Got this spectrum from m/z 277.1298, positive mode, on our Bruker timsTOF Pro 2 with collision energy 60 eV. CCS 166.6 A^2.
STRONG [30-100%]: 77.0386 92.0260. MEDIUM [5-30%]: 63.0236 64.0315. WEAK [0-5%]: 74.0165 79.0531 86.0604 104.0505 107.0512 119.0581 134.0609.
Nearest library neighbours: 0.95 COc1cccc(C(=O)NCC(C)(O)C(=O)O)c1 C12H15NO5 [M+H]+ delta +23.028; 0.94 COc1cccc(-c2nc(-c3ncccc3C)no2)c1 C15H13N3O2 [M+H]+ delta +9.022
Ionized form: [M+H]+
Formula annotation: C13H16N4O3
Major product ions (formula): 77.0386 C6H5+, 64.0315 C5H4+, 63.0236 C5H3+
Proposed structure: CCNC(=O)CNc1nc(-c2cccc(OC)c2)no1
